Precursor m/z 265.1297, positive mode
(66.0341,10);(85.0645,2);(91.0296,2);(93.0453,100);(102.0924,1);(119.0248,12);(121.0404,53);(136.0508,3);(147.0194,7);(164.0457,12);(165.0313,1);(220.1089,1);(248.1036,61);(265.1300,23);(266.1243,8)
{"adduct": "[M+H]+", "neutral_mass": "264.1222", "candidate_formulas": "C12H16N4O3 (+0.7 ppm), C12H24O2S2 (+2.5 ppm), C7H17ClN8O (+3.9 ppm), C11H20O7 (+5.8 ppm), C10H15F3N4O (+9.9 ppm); 13 CHNOPSFCl formulas within 10 ppm", "formula": "C12H16N4O3", "fragments": "248.1036 C12H14N3O3+; 121.0404 C6H5N2O+; 93.0453 C5H5N2+", "smiles": "CC1(NC(=O)Nc2ccc(C(N)=O)nc2)CCOC1", "name": "5-{[(3-methyloxolan-3-yl)carbamoyl]amino}pyridine-2-carboxamide", "instrument": "Bruker timsTOF Pro 2", "collision_energy": "20/40/60 eV combined", "ccs": "160.4"}
